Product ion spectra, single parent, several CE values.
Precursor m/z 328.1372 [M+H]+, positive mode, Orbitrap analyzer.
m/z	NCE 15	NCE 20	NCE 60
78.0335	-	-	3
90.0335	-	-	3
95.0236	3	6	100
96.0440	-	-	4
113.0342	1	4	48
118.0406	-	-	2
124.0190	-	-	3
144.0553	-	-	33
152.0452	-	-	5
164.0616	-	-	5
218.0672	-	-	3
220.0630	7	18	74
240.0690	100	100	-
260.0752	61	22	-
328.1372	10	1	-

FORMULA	C14H16F3N5O
SMILES	c1(NC(=O)c2ccnn2C2CCCC2)cn(C)nc1C(F)(F)F
